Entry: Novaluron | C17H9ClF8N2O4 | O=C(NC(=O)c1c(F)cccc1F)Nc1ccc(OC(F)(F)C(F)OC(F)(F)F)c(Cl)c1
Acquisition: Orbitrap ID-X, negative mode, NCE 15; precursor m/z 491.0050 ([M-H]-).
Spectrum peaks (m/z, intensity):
470.997 / 100 C17H7ClF7N2O4-
305.012 / 27 C9H7ClF5N2O2-
491.003 / 25 C17H8ClF8N2O4-
156.026 / 23
41.998 / 9 CNO-
307.991 / 6
